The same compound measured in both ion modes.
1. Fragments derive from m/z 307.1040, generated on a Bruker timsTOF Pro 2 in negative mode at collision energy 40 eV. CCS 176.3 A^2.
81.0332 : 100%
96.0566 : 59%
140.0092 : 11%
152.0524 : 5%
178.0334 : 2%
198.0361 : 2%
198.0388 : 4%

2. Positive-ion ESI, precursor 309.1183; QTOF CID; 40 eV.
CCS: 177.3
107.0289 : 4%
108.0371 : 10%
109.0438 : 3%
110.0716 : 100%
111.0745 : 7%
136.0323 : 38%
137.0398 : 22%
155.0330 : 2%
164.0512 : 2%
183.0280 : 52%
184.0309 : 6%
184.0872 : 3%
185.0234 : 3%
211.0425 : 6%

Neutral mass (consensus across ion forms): 308.1113 from 307.1040 as [M-H]-; 308.1110 from 309.1183 as [M+H]+
formula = C14H17FN4OS
fragments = from the [M+H]+ precursor, 183.0280 C9H8FOS+, 137.0398 C8H6FO+, 110.0716 C5H8N3+, 108.0371 C7H5F+, 107.0289 C7H4F+
name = 4-fluoro-N-[2-(4-methyl-4H-1,2,4-triazol-3-yl)ethyl]-3-[(methylsulfanyl)methyl]benzamide
smiles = CSCc1cc(C(=O)NCCc2nncn2C)ccc1F
